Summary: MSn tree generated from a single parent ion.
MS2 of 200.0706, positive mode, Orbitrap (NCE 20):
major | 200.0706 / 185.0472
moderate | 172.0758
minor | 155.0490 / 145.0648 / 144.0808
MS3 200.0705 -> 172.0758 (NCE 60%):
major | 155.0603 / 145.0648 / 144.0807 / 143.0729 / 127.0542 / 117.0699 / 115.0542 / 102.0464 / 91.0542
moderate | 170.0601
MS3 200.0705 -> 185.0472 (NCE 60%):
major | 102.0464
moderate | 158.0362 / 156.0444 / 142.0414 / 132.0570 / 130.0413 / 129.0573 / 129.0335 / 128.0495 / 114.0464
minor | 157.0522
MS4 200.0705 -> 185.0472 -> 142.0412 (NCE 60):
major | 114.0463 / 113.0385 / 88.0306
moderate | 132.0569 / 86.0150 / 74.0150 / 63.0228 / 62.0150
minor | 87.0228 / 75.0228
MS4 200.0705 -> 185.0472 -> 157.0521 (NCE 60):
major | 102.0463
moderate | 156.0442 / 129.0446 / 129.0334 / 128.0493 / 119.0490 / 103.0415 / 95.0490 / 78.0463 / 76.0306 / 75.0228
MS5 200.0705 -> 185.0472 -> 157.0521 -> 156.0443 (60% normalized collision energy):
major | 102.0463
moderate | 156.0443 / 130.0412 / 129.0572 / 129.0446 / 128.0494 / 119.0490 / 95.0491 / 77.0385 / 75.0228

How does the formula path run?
C12H10NO2+ -(CO)-> C11H10NO+
C12H10NO2+ -(CH3)-> C11H7NO2+ -(CHNO)-> C10H6O+
C12H10NO2+ -(CH3)-> C11H7NO2+ -(CO)-> C10H7NO+ -(H)-> C10H6NO+
adduct: [M+H-H2O]+
formula: C12H11NO3
smiles: COc1ccccc1-c1c[nH]cc1C(=O)O
